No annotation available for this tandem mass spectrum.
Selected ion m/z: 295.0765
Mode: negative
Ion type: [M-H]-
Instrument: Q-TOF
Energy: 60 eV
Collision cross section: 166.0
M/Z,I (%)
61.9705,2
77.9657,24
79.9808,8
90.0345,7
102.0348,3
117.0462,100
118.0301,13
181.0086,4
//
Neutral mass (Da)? 296.0831. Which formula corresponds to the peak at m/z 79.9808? H2NO2S-. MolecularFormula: C13H16N2O4S. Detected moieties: carboxylic acid, nitrile, sulfonamide, benzene ring. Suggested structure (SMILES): CCC(C)(CNS(=O)(=O)c1cccc(C#N)c1)C(=O)O.
